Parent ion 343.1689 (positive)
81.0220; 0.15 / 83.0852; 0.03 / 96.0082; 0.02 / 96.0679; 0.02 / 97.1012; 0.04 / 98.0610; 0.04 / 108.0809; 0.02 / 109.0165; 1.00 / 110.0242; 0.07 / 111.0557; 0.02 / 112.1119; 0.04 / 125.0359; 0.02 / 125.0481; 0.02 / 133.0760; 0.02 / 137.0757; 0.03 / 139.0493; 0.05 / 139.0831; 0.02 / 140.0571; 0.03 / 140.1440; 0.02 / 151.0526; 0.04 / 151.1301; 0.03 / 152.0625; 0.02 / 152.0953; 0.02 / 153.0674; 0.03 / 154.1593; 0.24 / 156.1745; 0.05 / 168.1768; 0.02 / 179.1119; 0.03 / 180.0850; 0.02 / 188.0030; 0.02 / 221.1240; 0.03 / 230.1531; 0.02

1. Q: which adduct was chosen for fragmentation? [M+H]+
2. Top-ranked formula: C16H26N2O4S
3. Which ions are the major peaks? 156.1745 C10H22N+; 154.1593 C10H20N+; 110.0242 C5H4NO2+; 109.0165 C5H3NO2+; 81.0220 C4H3NO+
4. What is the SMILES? CC(C)CCC1CCN(C(=O)c2coc(CS(C)(=O)=O)n2)CC1
5. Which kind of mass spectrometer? Bruker timsTOF Pro 2
6. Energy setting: 60 eV
7. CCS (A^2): 191.1
